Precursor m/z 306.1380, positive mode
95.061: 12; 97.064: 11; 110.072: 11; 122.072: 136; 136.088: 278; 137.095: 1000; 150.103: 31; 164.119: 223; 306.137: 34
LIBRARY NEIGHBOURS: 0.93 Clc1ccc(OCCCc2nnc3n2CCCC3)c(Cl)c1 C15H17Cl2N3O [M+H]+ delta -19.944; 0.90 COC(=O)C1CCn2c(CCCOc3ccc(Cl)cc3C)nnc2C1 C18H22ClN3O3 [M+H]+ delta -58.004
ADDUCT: [M+H]+
FORMULA: C16H20ClN3O
PRECURSOR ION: C16H21ClN3O+
SMILES: Cc1cc(Cl)ccc1OCCCc1nnc2n1CCCC2
NAME: 3-[3-(4-chloro-2-methylphenoxy)propyl]-5H,6H,7H,8H-[1,2,4]triazolo[4,3-a]pyridine
INSTRUMENT: Bruker timsTOF Pro 2
COLLISION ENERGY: 40 eV
CCS: 175.3
